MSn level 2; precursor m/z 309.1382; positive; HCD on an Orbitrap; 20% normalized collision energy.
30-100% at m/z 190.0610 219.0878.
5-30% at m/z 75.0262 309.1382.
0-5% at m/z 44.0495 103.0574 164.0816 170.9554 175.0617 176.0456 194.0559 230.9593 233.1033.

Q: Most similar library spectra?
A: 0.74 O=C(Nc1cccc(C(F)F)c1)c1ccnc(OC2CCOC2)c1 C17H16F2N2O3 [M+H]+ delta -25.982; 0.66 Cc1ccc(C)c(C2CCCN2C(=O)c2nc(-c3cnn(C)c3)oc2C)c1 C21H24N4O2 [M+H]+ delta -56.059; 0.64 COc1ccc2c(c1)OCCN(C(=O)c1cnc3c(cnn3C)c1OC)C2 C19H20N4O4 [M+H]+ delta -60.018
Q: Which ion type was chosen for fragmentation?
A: [M+H]+
Q: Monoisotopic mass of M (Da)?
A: 308.1307
Q: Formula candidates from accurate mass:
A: C14H20N4O2S (+0.7 ppm), C14H17F5N2 (-0.9 ppm), C12H22FN2O4P (+2.6 ppm), C11H18F2N4O4 (+4.3 ppm); 16 CHNOPSFCl formulas within 5 ppm
Q: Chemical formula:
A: C14H20N4O2S
Q: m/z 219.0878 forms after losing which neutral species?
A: C4H10S
Q: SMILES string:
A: C(CNC(=O)c1cnc2c(cnn2C)c1OC)SC(C)C
